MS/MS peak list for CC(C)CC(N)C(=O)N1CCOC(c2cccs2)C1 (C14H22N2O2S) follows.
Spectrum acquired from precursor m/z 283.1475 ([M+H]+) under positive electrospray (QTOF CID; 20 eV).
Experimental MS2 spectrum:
m/e  Relative intensity  annotation
86.097  37.2  C5H12N+
170.064  100.0  C8H12NOS+
198.059  21.0  C9H12NO2S+
283.148  16.7  C14H23N2O2S+
